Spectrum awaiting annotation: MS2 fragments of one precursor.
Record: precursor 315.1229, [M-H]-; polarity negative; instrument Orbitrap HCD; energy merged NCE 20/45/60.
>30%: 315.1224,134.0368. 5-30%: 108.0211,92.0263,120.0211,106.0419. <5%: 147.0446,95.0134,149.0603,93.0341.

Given [M-H]-, one obtains M = 315.1229 + 1.0073 = 316.1302 Da.
My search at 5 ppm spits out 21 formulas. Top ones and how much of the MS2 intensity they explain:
C13H21ClN4O3 -0.1 ppm, 100%
C12H21N4O4P +0.4 ppm, 100%
C11H17FN6O4 +2.0 ppm, 100%
C18H20O5 -2.8 ppm, 100%
C16H19F3O3 +4.9 ppm, 100%
Coverage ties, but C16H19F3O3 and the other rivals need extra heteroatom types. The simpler C18H20O5 is right (-2.8 ppm; RDBE 9).
Reading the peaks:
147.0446 C9H7O2-, loss of C9H12O3
134.0368 C8H6O2-, loss of C10H13O3
120.0211 C7H4O2-, loss of C11H15O3
106.0419 C7H6O-, loss of C11H13O4
92.0263 C6H4O-, loss of C12H15O4
Hit: Loureirin B, C18H20O5, COc1cc(OC)c(CCC(=O)c2ccc(O)cc2)c(OC)c1
Which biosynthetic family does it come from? Shikimates and Phenylpropanoids / Flavonoids / Chalcones
It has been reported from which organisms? Garcinia dulcis
